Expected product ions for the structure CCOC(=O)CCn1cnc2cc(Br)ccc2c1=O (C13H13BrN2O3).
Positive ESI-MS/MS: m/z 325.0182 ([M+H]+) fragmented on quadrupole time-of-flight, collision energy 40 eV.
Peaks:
peak 73.030 0.058 <C3H5O2+>, peak 146.048 0.039 <C8H6N2O+>, peak 181.961 0.028, peak 207.941 0.040 <C8H3BrNO+>, peak 224.966 1.000 <C8H6BrN2O+>, peak 278.978 0.031 <C11H8BrN2O2+>, peak 296.988 0.076 <C11H10BrN2O3+>, peak 325.018 0.024 <C13H14BrN2O3+>
